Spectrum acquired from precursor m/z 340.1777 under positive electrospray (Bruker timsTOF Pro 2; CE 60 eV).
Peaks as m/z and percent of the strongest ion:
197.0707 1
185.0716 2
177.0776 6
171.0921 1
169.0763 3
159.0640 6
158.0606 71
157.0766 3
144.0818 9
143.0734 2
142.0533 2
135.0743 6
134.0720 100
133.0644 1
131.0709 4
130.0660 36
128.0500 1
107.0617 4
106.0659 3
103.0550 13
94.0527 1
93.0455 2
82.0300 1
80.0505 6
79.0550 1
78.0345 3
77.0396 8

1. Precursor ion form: [M+H]+
2. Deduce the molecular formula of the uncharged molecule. C18H21N5O2
3. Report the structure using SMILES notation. COCc1nc2n(n1)CC(NC(=O)c1c[nH]c3cc(C)ccc13)CC2
4. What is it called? N-[2-(methoxymethyl)-5H,6H,7H,8H-[1,2,4]triazolo[1,5-a]pyridin-6-yl]-6-methyl-1H-indole-3-carboxamide
